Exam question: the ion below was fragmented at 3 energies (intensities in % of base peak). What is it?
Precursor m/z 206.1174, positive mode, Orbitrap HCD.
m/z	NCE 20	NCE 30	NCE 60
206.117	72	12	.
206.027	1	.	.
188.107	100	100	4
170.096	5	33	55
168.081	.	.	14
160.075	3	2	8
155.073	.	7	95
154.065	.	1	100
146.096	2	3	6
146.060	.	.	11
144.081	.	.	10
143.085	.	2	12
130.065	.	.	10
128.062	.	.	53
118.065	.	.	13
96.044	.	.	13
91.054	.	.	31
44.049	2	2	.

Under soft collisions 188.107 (C12H14NO+) leads; under hard collisions 154.065 (C11H8N+) leads.
1. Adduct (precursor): [M+H]+
2. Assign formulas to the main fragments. 188.107 C12H14NO+, 170.096 C12H12N+, 155.073 C11H9N+, 154.065 C11H8N+, 146.060 C9H8NO+, 143.085 C11H11+, 130.065 C9H8N+, 128.062 C10H8+
3. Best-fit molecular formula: C12H15NO2
4. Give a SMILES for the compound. Cc1ccc(N2CCCC2)c(C(=O)O)c1
